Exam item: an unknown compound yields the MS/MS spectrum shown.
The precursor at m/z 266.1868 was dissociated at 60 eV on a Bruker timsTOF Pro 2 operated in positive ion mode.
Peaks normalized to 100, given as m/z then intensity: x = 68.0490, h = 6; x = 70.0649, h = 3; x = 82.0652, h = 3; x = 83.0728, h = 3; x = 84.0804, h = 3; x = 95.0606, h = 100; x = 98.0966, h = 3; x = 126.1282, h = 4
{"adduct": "[M+H]+", "formula": "C14H23N3O2", "groups": "amide; alcohol; pyrrolidine; pyrazole", "smiles": "CCCC1(CO)CCN(C(=O)Cc2cc(C)[nH]n2)C1"}
